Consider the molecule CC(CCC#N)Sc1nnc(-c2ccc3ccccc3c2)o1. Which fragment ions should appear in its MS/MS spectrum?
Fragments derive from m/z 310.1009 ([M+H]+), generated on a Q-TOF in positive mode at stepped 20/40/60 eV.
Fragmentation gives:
over 30%: 229.044 [C12H9N2OS+], 127.055 [C10H7+]
5 to 30%: 186.038, 153.058, 155.052, 154.065, 310.101 [C17H16N3OS+], 115.055, 159.027, 250.134
up to 5%: 195.056 [C12H7N2O+], 126.047 [C10H6+]
Ion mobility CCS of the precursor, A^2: 251.3
